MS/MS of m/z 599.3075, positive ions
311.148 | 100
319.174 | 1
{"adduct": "[2M+Na]+", "neutral_mass": "288.1586", "formula": "C15H20N4O2", "precursor_ion": "C30H40N8NaO4+", "fragments": "311.148 C15H20N4NaO2+", "rdbe": "8", "instrument": "Bruker timsTOF Pro 2", "collision_energy": "20/40/60 eV combined", "ccs": "239.4"}
